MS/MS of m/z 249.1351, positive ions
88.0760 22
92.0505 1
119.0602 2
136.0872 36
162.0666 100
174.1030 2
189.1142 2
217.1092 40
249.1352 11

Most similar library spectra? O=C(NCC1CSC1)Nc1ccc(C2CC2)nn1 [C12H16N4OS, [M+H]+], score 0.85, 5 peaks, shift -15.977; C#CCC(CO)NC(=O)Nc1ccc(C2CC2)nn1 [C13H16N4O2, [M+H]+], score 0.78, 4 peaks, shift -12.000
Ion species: [M+H-CH3OH]+
Candidate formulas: C13H20N4O3 (+1.8 ppm), C10H21FN4O4 (-2.3 ppm), C11H22F2N4S (+2.5 ppm), C13H28O2S2 (+3.4 ppm); 11 CHNOPSFCl formulas within 10 ppm
Q: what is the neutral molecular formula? C13H20N4O3
Annotate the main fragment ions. 217.1092 C11H13N4O+, 162.0666 C8H8N3O+, 136.0872 C7H10N3+, 88.0760 C4H10NO+
Key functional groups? methoxy; urea
Any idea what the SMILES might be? COC(OC)C(C)NC(=O)Nc1ccc(C2CC2)nn1
Substance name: 1-(6-cyclopropylpyridazin-3-yl)-3-(1,1-dimethoxypropan-2-yl)urea
Instrument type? Bruker timsTOF Pro 2
Which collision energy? 20 eV
CCS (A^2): 168.1
